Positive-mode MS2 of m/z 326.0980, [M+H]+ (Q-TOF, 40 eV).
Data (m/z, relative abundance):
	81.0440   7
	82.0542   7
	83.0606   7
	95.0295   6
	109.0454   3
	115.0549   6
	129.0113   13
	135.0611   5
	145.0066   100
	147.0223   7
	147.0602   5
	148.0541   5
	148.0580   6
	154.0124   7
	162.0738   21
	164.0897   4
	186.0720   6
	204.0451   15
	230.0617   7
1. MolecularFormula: C14H16FN3O3S
2. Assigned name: 5-(4-fluorophenyl)-1-[(1-methyl-1H-pyrazol-4-yl)sulfonyl]pyrrolidin-3-ol
3. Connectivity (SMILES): Cn1cc(S(=O)(=O)N2CC(O)CC2c2ccc(F)cc2)cn1
